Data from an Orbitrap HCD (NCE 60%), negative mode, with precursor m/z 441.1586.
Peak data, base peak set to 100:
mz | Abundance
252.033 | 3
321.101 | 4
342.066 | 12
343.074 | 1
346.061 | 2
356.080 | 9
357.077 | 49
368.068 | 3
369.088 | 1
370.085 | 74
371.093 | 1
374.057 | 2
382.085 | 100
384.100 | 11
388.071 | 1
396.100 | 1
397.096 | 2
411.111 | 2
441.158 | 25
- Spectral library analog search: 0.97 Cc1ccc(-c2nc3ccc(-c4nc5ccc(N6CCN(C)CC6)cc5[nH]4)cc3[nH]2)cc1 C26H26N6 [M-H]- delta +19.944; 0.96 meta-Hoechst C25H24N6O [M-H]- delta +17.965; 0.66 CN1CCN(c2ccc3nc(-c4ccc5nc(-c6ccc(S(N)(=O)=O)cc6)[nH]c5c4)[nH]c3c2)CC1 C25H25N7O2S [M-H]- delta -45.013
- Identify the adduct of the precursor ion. [M-H]-
- What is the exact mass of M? 442.1673
- Formulas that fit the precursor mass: C14H25ClF2N8O4 (+0.8 ppm), C25H23ClN6 (-3.2 ppm), C16H31ClF4N2O3S (-4.8 ppm); 110 CHNOPSFCl formulas within 5 ppm
- Which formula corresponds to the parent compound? C25H23ClN6
- Major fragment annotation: 384.100 C22H15ClN5-, 382.085 C22H13ClN5-, 370.085 C21H13ClN5-, 357.077 C20H12ClN5-, 321.101 C20H11N5-
- Molecule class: Benzimidazoles / Phenylbenzimidazoles
- Predicted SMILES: C1CN(C)CCN1c1ccc2nc(-c3ccc4nc(-c5ccc(Cl)cc5)[nH]c4c3)[nH]c2c1
- Which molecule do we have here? 2'-(4-Chlorophenyl)-6-(4-methylpiperazin-1-yl)-1H,3'H-2,5'-bibenzimidazole
